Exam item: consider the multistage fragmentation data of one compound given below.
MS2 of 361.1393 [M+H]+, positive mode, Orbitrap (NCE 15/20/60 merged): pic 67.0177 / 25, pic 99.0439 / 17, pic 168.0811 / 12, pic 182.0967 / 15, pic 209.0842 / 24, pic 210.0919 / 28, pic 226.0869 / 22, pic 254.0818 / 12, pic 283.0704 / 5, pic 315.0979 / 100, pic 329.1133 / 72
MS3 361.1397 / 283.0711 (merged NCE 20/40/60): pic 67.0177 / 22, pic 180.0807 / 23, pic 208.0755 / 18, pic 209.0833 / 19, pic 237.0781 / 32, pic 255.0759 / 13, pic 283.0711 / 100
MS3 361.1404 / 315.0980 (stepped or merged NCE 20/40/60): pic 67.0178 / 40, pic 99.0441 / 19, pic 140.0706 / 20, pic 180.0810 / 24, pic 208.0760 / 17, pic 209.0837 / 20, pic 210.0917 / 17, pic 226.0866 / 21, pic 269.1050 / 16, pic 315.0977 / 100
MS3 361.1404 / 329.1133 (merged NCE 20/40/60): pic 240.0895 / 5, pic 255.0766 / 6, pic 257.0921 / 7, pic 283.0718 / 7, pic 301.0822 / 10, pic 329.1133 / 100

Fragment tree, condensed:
C18H21N2O6+, minus C3H10O2 gives C15H11N2O4+
C18H21N2O6+, minus C2H6O gives C16H15N2O5+
C18H21N2O6+, minus CH4O gives C17H17N2O5+
FORMULA	C18H20N2O6
NAME	nitrendipine
SMILES	CCOC(=O)C1=C(C)NC(C)=C(C(=O)OC)C1c1cccc([N+](=O)[O-])c1
